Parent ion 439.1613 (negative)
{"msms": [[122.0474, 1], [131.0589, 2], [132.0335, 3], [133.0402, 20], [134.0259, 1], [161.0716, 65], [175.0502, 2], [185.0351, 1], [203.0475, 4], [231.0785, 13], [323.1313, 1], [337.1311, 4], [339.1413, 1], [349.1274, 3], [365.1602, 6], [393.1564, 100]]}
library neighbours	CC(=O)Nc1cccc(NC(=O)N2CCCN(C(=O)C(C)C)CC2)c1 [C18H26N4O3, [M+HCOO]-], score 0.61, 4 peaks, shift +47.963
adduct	[M+HCOO]-
formula	C21H22N4O4
fragments	393.1564 C21H21N4O4-; 161.0716 C9H9N2O-; 133.0402 C7H5N2O-
smiles	CCn1c(=O)n(CCC(=O)Nc2ccc3c(c2)NC(=O)C(C)O3)c2ccccc21
instrument	Bruker timsTOF Pro 2
collision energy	20/40/60 eV combined
ccs	281.5
